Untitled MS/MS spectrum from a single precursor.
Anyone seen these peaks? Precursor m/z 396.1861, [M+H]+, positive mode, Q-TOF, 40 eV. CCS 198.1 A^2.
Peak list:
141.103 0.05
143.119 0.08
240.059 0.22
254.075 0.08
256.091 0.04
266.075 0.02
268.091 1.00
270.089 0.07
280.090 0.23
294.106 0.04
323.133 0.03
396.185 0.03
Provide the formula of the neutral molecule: C21H25N5OS
Putative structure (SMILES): CCNC(=O)CN1CCCN(c2ncnc3sc(-c4ccccc4)cc23)CC1
